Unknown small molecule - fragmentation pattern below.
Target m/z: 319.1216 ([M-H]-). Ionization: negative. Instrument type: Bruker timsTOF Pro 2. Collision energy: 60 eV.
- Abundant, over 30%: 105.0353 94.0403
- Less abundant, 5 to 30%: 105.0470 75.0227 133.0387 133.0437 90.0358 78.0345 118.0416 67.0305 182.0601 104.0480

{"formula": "C15H17FN4O3", "smiles": "COC1CN(C(=O)c2ccc(CO)c(F)c2)CC1c1c[nH]nn1"}
